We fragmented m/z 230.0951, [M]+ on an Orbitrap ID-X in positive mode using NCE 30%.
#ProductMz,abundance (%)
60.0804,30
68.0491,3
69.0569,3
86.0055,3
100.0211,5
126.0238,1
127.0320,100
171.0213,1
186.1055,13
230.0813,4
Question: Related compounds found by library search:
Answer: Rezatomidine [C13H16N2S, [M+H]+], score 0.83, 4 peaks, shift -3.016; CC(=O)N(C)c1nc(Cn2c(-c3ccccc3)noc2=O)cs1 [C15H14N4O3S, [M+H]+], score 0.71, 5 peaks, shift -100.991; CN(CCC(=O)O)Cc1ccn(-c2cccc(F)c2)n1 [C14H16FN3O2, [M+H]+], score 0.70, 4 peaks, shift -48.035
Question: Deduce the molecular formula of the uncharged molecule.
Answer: C9H16N3O2S+
Question: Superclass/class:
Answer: Organic acids and derivatives > Carboxylic acids and derivatives > Amino acids, peptides, and analogues
Question: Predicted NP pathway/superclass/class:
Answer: Alkaloids > Histidine alkaloids
Question: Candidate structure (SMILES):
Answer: C[N+](C)(C)C(Cc1c[nH]c(=S)[nH]1)C(=O)O
Question: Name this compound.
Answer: trimethyl-[(2S)-1-oxidanyl-1-oxidanylidene-3-(2-sulfanylidene-1,3-dihydroimidazol-4-yl)propan-2-yl]azanium
Question: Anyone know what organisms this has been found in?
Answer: Caenorhabditis elegans
